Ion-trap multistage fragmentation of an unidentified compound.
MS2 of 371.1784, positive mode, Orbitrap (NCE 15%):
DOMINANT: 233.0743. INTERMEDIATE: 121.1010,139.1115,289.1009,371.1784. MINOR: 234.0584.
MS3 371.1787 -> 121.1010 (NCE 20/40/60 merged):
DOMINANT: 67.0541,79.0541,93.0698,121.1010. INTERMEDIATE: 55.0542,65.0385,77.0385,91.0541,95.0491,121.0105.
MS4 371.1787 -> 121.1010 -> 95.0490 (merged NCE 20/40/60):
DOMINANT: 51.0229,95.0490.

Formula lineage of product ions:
C21H27N2O2S+ -(C12H14N2O2S)-> C9H13+
adduct: [M+H]+
formula: C21H26N2O2S
smiles: Cc1ccc(Cc2nc(C(=O)NC3CCOC4(CCCC4)C3)cs2)cc1
